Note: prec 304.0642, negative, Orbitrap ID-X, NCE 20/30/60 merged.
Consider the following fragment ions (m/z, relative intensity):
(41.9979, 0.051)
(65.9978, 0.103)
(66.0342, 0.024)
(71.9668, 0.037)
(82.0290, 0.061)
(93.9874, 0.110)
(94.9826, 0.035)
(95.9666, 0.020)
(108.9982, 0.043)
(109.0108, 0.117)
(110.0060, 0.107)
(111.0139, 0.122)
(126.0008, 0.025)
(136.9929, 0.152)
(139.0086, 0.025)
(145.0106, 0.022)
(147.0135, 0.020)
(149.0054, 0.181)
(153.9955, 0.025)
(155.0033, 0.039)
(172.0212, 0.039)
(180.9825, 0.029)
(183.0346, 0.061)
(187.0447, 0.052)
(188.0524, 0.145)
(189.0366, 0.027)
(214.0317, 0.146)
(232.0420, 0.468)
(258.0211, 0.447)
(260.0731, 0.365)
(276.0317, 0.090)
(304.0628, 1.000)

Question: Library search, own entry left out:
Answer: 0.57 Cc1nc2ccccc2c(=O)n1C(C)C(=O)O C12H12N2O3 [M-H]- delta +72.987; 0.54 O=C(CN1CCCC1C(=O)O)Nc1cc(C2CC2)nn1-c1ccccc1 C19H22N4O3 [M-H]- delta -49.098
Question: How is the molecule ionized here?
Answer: [M-H]-
Question: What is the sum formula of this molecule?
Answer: C15H15NO4S
Question: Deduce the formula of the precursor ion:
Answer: C15H14NO4S-
Question: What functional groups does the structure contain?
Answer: ester; benzene ring; pyridine
Question: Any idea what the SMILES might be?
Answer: CCOC(=O)c1c(C)[nH]c(=O)c(Sc2ccccc2)c1O
